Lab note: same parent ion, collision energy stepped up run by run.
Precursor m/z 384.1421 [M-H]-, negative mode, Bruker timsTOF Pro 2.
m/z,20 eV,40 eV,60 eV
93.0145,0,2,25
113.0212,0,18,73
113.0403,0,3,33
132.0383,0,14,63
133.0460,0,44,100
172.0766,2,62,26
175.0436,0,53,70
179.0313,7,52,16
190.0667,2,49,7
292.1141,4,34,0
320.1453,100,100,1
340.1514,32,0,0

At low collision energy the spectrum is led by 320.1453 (C21H19FNO-); at high energy, 133.0460 (C9H6F-) takes over.
Peak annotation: 340.1514 C21H20F2NO-, 320.1453 C21H19FNO-, 292.1141 C19H15FNO-, 190.0667 C14H8N-, 179.0313 C10H5F2O-, 175.0436 C10H6FNO-, 172.0766 C11H10NO-, 133.0460 C9H6F-. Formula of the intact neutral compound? C22H21F2NO3. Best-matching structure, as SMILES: O=C(C1CC1c1cccc(F)c1F)N1CCC(C(=O)O)(c2ccccc2)CC1.
